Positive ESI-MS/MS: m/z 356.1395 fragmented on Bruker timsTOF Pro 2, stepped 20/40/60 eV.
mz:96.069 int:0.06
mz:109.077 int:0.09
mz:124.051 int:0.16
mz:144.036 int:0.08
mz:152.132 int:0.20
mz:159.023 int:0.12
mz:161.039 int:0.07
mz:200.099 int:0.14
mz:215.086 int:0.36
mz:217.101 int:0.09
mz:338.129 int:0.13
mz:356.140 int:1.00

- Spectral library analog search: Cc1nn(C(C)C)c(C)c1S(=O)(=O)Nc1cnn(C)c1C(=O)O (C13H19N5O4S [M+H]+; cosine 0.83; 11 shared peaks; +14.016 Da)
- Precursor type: [M+H]+
- Determine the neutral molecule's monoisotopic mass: 355.1314
- Which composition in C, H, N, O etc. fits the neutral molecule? C14H21N5O4S
- Fragment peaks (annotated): 338.129 C14H20N5O3S+, 217.101 C9H17N2O2S+, 215.086 C9H15N2O2S+, 152.132 C9H16N2+, 124.051 C5H6N3O+, 109.077 C6H9N2+, 96.069 C5H8N2+
- Which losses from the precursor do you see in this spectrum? H2O (water) to 338.129
- Deduced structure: OC(=O)c1c(NS(=O)(=O)c2c(C)nn(CC(C)C)c2C)cnn1C
